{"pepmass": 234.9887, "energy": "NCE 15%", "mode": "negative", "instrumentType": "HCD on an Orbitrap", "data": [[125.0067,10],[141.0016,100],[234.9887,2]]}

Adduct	[M-H]-
Candidate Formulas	C8H6F2O4S (+2.1 ppm), C5H7F3O5S (-2.8 ppm), C6H8F4OS2 (+3.0 ppm), C9H2F2N4S (-3.6 ppm); 16 CHNOPSFCl formulas within 5 ppm
Formula	C8H6F2O4S
Fragments	141.0016 C6H5O2S-; 125.0067 C6H5OS-
Rdbe	5
Groups	carboxylic acid, sulfone, benzene ring
Name	2-difluoromethanesulfonylbenzoic acid
Smiles	FC(F)S(=O)(=O)c1ccccc1C(=O)O
